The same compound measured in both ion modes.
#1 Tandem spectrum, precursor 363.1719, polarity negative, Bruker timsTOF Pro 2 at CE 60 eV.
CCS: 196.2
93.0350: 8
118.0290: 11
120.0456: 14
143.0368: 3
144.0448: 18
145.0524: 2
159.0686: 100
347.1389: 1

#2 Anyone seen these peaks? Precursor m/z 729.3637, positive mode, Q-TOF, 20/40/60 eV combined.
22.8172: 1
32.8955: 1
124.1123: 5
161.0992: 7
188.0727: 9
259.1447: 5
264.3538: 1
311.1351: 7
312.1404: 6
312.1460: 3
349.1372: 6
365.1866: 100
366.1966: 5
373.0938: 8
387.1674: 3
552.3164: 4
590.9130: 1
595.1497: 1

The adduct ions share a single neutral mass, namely 364.1792 from 363.1719 as [M-H]-, 364.1782 from 729.3637 as [2M+H]+.
{"formula": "C22H24N2O3", "fragments": "from the [M-H]- precursor, 159.0686 C10H9NO-, 144.0448 C9H6NO-, 120.0456 C7H6NO-, 118.0290 C7H4NO-, 93.0350 C6H5O-", "smiles": "CC1(C)C(=O)Nc2cc(C(=O)NCc3ccccc3OCC3CC3)ccc21"}
